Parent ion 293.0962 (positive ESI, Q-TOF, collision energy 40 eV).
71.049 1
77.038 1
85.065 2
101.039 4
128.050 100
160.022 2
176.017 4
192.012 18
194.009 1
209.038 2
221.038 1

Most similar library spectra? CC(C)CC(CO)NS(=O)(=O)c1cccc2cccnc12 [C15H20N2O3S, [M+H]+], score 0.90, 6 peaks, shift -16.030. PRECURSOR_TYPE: [M+H]+. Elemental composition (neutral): C14H16N2O3S. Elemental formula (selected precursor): C14H17N2O3S+. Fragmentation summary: 192.012 C9H6NO2S+; 176.017 C9H6NOS+; 128.050 C9H6N+. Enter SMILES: O=S(=O)(NCC1CCCO1)c1cccc2cccnc12.
